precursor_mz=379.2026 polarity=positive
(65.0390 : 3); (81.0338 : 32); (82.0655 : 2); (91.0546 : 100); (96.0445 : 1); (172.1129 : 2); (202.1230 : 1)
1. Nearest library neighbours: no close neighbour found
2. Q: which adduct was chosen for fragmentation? [M+H]+
3. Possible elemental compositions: C16H31F4O3P (+1.7 ppm), C23H26N2O3 (+2.6 ppm), C13H24F2N8O3 (+3.7 ppm), C21H23FN6 (-4.0 ppm); 59 CHNOPSFCl formulas within 10 ppm
4. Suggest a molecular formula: C23H26N2O3
5. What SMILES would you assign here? O=C(C1CCN(Cc2ccccc2)CC1)N(Cc1ccco1)Cc1ccco1
6. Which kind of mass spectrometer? Bruker timsTOF Pro 2
7. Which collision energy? 60 eV
8. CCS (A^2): 190.1
